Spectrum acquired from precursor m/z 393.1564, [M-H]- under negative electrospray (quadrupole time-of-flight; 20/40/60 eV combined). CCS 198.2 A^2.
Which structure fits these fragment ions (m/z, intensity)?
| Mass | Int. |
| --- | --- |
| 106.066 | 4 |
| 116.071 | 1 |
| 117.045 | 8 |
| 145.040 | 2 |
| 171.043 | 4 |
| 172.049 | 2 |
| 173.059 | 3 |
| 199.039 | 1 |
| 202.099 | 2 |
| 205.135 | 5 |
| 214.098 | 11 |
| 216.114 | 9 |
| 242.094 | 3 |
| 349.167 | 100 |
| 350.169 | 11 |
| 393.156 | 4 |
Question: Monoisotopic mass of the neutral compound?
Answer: 394.1641
Question: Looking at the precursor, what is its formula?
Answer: C21H21N4O4-
Question: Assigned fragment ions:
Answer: 349.167 C20H21N4O2-; 216.114 C12H14N3O-; 214.098 C12H12N3O-
Question: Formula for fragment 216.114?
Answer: C12H14N3O-
Question: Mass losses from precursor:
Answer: CO2 (carbon dioxide) to 349.167
Question: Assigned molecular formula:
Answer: C21H22N4O4
Question: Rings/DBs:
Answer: 13
Question: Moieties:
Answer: carboxylic acid, amide, benzene ring, pyrazole
Question: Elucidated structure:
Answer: CCCN(CC(=O)Nc1ccccc1C)C(=O)c1ccc2[nH]nc(C(=O)O)c2c1
